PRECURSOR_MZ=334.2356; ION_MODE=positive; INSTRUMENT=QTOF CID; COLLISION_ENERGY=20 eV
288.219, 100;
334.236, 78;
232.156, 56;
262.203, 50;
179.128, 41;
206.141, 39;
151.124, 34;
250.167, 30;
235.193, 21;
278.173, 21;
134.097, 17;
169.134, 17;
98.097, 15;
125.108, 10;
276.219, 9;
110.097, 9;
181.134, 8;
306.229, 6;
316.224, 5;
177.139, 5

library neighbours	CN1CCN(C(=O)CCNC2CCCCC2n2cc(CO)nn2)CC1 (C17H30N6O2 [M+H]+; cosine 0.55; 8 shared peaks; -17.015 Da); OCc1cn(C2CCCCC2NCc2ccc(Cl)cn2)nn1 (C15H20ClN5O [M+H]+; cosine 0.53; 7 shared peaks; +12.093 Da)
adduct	[M+H]+
formula	C16H27N7O
precursor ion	C16H28N7O+
fragments	278.173 C12H20N7O+, 235.193 C13H23N4+, 179.128 C9H15N4+, 110.097 C7H12N+, 98.097 C6H12N+
smiles	CC(C)(C)n1cc(CNC2CCCCC2n2cc(CO)nn2)nn1
name	{1-[(1R,2S)-2-{[(1-tert-butyl-1H-1,2,3-triazol-4-yl)methyl]amino}cyclohexyl]-1H-1,2,3-triazol-4-yl}methanol
